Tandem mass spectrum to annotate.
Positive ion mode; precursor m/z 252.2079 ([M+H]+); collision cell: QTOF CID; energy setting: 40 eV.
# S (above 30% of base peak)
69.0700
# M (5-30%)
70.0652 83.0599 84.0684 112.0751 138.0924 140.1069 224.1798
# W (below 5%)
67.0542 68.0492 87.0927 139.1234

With [M+H]+ as the ion type, we get M = 252.2079 - 1.0073 = 251.2006.
3 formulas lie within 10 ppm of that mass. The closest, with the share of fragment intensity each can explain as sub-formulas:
C11H26FN3O2 -1.1 ppm, 9%
C14H25N3O +3.4 ppm, 97%
C7H22FN9 +9.6 ppm, 76%
Checked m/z 138.0924 again - fits C8H12NO+ under C14H25N3O, nothing fits under C7H22FN9.
With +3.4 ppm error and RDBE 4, C14H25N3O fits the fragments better than the alternatives.
Main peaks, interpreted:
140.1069 C8H14NO+, loss of C6H12N2
138.0924 C8H12NO+, loss of C6H14N2
112.0751 C6H10NO+, loss of C8H16N2
70.0652 C4H8N+, loss of C10H18N2O; pyrrolinium (proline/pyrrolidine immonium)
69.0700 C5H9+, loss of C9H17N3O
With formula C14H25N3O, the structure that explains the spectrum is CC1(C(=O)N2CCN(C3CCNC3)CC2)CCC1.
